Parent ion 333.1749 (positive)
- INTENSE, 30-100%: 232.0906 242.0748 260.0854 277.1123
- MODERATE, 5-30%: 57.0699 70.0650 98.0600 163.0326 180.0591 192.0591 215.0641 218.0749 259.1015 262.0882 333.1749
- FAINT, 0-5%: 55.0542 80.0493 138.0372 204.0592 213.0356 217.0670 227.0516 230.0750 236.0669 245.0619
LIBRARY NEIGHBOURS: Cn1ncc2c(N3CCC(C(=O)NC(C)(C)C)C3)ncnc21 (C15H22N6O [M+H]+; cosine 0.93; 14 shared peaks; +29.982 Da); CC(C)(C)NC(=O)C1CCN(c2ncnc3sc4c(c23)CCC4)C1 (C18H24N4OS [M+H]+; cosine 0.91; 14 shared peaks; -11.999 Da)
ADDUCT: [M+H]+
NEUTRAL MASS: 332.1671
FORMULA: C17H24N4OS
PRECURSOR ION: C17H25N4OS+
FRAGMENTS: 277.1123 C13H17N4OS+, 260.0854 C13H14N3OS+, 242.0748 C13H12N3S+, 232.0906 C12H14N3S+, 192.0591 C9H10N3S+, 163.0326 C8H7N2S+, 98.0600 C5H8NO+, 57.0699 C4H9+
DIAGNOSTIC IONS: 70.0650 = pyrrolinium (proline/pyrrolidine immonium), 57.0699 = butyl cation
SMILES: CCc1cc2c(N3CCC(C(=O)NC(C)(C)C)C3)ncnc2s1
INSTRUMENT: Orbitrap ID-X
COLLISION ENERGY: 60% (normalized)
